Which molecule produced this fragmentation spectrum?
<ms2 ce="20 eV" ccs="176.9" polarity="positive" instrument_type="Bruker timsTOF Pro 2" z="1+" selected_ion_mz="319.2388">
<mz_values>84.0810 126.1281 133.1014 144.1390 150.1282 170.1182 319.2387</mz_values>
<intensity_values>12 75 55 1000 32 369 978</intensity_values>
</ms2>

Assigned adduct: [M+H]+. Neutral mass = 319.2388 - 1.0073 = 318.2315 Da.
Even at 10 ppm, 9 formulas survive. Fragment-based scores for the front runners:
C16H31FN2O3 -1.1 ppm, 94%
C19H30N2O2 +2.5 ppm, 100%
C16H34N2O2S -8.1 ppm, 94%
Fragment-based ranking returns C19H30N2O2; error = +2.5 ppm, RDBE = 6.
Interpretation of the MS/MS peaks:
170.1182 C9H16NO2+, loss of C10H15N
150.1282 C10H16N+, loss of C9H15NO2
144.1390 C8H18NO+, loss of C11H13NO
133.1014 C10H13+, loss of C9H18N2O2
126.1281 C8H16N+, loss of C11H15NO2
Suggested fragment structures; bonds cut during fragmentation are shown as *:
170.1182 *C(=O)N1CCC(CC)(CO)CC1
150.1282 *NCCc1c(C)cccc1C
144.1390 *N1CCC(CC)(CO)CC1
133.1014 *CCc1c(C)cccc1C
Formula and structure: C19H30N2O2; C(C)C1(CO)CCN(C(=O)NCCc2c(C)cccc2C)CC1
